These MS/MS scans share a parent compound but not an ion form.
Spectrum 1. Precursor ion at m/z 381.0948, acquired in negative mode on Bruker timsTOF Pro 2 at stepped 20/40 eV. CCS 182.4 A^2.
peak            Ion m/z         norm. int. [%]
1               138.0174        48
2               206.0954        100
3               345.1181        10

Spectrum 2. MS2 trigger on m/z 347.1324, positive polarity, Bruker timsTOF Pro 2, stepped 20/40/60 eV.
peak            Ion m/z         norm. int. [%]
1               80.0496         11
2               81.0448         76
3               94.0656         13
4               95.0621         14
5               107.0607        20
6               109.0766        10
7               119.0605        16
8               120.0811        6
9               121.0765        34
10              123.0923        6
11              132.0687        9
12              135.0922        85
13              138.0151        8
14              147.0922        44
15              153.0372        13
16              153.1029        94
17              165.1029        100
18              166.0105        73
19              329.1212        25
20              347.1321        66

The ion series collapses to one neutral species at 346.1254 from 381.0948 as [M+Cl]-, 346.1251 from 347.1324 as [M+H]+.
Which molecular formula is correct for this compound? C17H16F2N4O2. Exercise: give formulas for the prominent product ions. from the [M+H]+ precursor, 166.0105 C8H2F2NO+; 147.0922 C9H11N2+; 135.0922 C8H11N2+; 121.0765 C7H9N2+; 81.0448 C4H5N2+. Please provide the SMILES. N#Cc1cc(F)c(C(=O)NCC2CCCOC2c2ccn[nH]2)c(F)c1.
